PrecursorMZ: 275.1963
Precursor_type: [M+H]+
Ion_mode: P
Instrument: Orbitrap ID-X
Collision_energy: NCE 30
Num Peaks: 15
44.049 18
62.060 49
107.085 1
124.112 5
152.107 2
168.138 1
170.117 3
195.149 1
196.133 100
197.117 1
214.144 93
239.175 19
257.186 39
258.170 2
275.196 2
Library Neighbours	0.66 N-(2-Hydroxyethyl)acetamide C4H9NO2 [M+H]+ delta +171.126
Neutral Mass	274.1893
Formula	C13H26N2O4
Fragments	257.186 C13H25N2O3+; 239.175 C13H23N2O2+; 214.144 C11H20NO3+; 196.133 C11H18NO2+; 62.060 C2H8NO+
Class	Organonitrogen compounds / Amines
Smiles	O=C(CCCCCCCC(=O)NCCO)NCCO
Name	Adelmidrol
